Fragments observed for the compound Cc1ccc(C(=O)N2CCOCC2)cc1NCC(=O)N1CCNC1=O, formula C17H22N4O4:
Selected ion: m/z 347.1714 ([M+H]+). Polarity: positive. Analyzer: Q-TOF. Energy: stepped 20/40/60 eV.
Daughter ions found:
{"masses": [118.066,120.081,127.051,146.061,148.076,233.129,260.104,347.172], "heights": [19,7,17,19,8,33,100,23]}
Collision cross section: 180.4
